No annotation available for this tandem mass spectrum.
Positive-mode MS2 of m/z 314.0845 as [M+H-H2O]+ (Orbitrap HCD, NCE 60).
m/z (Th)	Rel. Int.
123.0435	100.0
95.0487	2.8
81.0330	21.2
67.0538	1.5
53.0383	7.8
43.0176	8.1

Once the [M+H-H2O]+ adduct is accounted for, M = 314.0845 + 17.0033 = 331.0878 Da.
formula_candidates=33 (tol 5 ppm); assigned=C17H17NO4S; error=-0.1 ppm; rdbe=10
Fragment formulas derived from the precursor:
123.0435 C7H7O2+, loss of C10H9NOS
81.0330 C5H5O+, loss of C12H11NO2S
53.0383 C4H5+, loss of C13H11NO3S
43.0176 C2H3O+, loss of C15H13NO2S
Rough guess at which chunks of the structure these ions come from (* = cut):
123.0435 *C(=O)c1cc(C)oc1C
Annotation: c1(C(O)(CNC(=O)c2cc(C)oc2C)c2ccsc2)ccco1, C17H17NO4S
